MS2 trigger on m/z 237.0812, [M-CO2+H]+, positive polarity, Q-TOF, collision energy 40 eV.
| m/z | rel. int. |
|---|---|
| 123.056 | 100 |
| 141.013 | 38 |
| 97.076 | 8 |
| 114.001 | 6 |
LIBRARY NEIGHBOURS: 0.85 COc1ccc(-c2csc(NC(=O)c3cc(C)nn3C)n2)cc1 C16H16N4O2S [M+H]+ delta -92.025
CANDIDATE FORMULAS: C11H12N4O3S (+2.6 ppm), C16H9FN2O2 (-3.8 ppm), C8H16ClF3N2OS (+4.8 ppm), C10H14ClF5O (-5.6 ppm), C6H12F4N4O2S (+7.3 ppm); 42 CHNOPSFCl formulas within 10 ppm
FORMULA: C11H12N4O3S
FRAGMENTS: 141.013 C5H5N2OS+, 123.056 C6H7N2O+, 114.001 C4H4NOS+, 97.076 C5H9N2+
GROUPS: carboxylic acid; amide; pyrazole; thiazole
SMILES: Cc1cc(C(=O)Nc2nc(CC(=O)O)cs2)n(C)n1
NAME: 2-[2-(1,3-dimethyl-1H-pyrazole-5-amido)-1,3-thiazol-4-yl]acetic acid
